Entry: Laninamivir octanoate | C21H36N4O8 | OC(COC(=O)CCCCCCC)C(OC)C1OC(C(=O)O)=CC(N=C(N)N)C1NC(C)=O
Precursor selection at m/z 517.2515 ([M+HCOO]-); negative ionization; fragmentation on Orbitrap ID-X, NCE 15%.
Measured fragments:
143.107 20.4 C8H15O2-, 235.083 14.9, 309.119 4.6, 327.130 38.6, 345.141 7.4 C13H21N4O7-, 421.208 5.5, 453.235 6.8 C21H33N4O7-, 471.245 100.0 C21H35N4O8-
